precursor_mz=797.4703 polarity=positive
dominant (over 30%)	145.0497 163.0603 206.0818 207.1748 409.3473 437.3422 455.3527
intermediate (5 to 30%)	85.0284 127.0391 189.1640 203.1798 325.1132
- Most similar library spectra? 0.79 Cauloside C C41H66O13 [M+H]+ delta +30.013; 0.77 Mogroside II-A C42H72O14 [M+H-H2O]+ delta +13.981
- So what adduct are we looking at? [M+H]+
- Exact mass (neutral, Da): 796.4609
- Formula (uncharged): C42H68O14
- For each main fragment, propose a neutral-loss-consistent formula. 455.3527 C30H47O3+; 437.3422 C30H45O2+; 145.0497 C6H9O4+
- What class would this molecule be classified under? Prenol lipids / Terpene glycosides
- Connectivity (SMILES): C(O)C1OC(OC2CCC3(C)C(CCC4(C)C3CC=C3C5CC(C)(C)CCC5(C(=O)O)CCC34C)C2(C)CO)C(OC2OC(CO)C(O)C(O)C2O)C(O)C1O
- Chemical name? (3beta,5xi,9xi)-3-{[2-O-(beta-D-Glucopyranosyl)-beta-D-glucopyranosyl]oxy}-23-hydroxyolean-12-en-28-oic acid
- Which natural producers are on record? Hedera taurica, Hedera helix, Hedera colchica
- Instrument: Orbitrap ID-X
- CE: NCE 20%
